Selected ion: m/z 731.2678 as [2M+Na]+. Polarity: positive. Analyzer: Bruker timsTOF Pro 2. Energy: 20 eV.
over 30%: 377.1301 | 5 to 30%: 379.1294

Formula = C20H22N2O2S
Rdbe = 11
